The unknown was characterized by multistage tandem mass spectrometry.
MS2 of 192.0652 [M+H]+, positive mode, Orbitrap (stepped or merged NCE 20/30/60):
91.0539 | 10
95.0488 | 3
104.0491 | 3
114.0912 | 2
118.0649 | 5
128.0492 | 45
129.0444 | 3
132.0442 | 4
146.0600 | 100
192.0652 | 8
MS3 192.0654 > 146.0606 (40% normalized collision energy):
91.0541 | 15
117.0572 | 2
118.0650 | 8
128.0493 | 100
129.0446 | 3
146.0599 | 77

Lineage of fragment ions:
C10H10NO3+ -(CH2O2)-> C9H8NO+
{"formula": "C10H9NO3", "class": "Quinolines and derivatives", "smiles": "O=C1CC(C(=O)O)c2ccccc2N1"}
